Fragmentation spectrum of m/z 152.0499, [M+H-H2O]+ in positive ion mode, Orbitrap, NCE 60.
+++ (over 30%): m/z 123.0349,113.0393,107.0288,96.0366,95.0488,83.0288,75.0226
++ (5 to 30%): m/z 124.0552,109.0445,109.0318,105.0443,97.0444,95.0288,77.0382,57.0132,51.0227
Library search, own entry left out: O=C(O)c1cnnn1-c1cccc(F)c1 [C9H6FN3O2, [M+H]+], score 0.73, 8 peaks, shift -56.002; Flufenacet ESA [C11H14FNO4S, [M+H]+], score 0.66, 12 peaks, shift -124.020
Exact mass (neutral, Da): 169.0539
What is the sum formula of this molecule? C8H8FNO2
Formula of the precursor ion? C8H7FNO+
Fragment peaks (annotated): 113.0393 C6H6FO+; 109.0318 C6H4FN+; 107.0288 C7H4F+; 97.0444 C6H6F+; 96.0366 C6H5F+; 95.0488 C6H7O+; 95.0288 C6H4F+; 75.0226 C6H3+
Which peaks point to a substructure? 109.0445 = fluorobenzyl; 77.0382 = phenyl
Which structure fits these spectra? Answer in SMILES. CNc1ccc(F)cc1C(=O)O
